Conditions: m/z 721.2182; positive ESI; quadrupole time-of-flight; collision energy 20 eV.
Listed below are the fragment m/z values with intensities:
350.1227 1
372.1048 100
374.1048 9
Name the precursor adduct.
[2M+Na]+
Write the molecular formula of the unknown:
C18H20FNO3S
